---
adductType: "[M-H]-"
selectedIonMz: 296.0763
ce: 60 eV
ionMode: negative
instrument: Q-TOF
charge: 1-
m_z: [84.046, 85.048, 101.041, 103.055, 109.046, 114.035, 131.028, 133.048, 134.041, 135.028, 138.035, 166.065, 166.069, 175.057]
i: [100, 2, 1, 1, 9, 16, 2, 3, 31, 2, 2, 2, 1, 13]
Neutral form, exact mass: 297.0835
Formulas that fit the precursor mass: C14H16FNO3S (+0.3 ppm), C17H15NO2S (+4.1 ppm), C9H16F5NO2S (+4.7 ppm), C12H16ClN5S (+7.0 ppm), C10H18ClFN3O2P (+8.9 ppm); 38 CHNOPSFCl formulas within 10 ppm
Which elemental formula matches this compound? C14H16FNO3S
Formula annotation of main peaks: 134.041 C8H5FN-, 114.035 C8H4N-, 84.046 C4H6NO-
Any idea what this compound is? 1-[({4-fluoro-2-[(methylsulfanyl)methyl]phenyl}methyl)carbamoyl]cyclopropane-1-carboxylic acid
Proposed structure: CSCc1cc(F)ccc1CNC(=O)C1(C(=O)O)CC1
